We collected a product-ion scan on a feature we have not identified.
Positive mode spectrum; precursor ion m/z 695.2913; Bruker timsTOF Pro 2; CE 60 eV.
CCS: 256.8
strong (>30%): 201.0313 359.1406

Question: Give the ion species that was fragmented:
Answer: [2M+Na]+
Question: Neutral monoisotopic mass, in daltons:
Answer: 336.1508
Question: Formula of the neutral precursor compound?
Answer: C17H24N2O3S
Question: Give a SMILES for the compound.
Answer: CN(C)S(=O)(=O)CC(=O)N1CC2CCCCC21c1ccccc1
